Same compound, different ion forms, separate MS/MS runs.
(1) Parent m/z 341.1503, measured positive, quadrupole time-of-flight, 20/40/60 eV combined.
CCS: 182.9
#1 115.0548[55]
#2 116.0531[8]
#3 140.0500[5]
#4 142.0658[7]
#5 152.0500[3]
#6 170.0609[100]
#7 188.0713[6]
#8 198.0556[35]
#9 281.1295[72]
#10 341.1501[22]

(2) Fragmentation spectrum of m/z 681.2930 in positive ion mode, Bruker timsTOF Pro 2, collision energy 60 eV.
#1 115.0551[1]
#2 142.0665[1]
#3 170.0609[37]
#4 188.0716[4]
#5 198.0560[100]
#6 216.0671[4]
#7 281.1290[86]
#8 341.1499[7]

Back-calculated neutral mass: 340.1430 from 341.1503 as [M+H]+, 340.1429 from 681.2930 as [2M+H]+.
What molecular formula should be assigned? C19H20N2O4. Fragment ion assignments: from the [M+H]+ precursor, 281.1295 C17H17N2O2+; 198.0556 C12H8NO2+; 188.0713 C11H10NO2+; 170.0609 C11H8NO+; 142.0658 C10H8N+. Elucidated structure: COC(=O)C1(C)CCCN1C(=O)c1ccc(Oc2ccccc2)cn1.
